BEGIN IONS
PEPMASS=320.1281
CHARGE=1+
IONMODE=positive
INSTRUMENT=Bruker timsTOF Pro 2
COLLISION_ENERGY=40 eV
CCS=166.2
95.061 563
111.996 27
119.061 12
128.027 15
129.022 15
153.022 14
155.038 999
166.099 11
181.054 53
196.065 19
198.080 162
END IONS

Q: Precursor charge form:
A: [M+H]+
Q: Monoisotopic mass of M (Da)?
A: 319.1200
Q: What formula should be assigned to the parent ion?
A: C15H19ClN5O+
Q: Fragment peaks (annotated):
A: 198.080 C9H13ClN3+, 181.054 C9H10ClN2+, 155.038 C7H8ClN2+, 95.061 C5H7N2+
Q: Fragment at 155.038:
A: C7H8ClN2+
Q: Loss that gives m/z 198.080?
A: C6H6N2O
Q: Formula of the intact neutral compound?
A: C15H18ClN5O
Q: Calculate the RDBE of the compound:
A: 9
Q: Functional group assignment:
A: amide, aniline nitrogen, pyridine, piperazine, pyrazole, aryl chloride
Q: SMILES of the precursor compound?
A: Cn1cc(CC(=O)N2CCN(c3ccc(Cl)cn3)CC2)cn1
